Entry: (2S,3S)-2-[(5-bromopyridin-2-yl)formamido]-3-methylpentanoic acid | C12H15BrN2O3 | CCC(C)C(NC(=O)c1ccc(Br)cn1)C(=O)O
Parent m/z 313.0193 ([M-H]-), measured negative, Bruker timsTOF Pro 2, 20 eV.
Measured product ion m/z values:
S (30-100%): [78.9181 269.0292 313.0195 189.1035]
CCS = 169.6
